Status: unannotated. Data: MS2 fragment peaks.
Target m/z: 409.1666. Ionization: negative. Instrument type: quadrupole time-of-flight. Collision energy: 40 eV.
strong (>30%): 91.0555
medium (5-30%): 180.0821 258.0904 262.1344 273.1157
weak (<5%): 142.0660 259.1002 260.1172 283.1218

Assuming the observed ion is [M-H]-, M is 409.1666 + 1.0073 = 410.1739 Da.
Formula: C25H22N4O2, -1.0 ppm, RDBE 17 (one of 134 candidates at 10 ppm).
Observed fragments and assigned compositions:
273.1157 C17H13N4-, loss of C8H8O2
262.1344 C17H16N3-, loss of C8H5NO2
258.0904 C18H12NO-, loss of C7H9N3O
180.0821 C13H10N-, loss of C12H11N3O2
91.0555 C7H7-, loss of C18H14N4O2
Possible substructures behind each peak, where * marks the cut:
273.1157 *c1c2c(nc3ccccc13)C(=Cc1cn(C)cn1)CN(*)C2
91.0555 *Cc1ccccc1
Hence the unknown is Cn1cnc(C=C2CN(Cc3ccccc3)Cc3c2nc2ccccc2c3C(=O)O)c1, corresponding to C25H22N4O2.
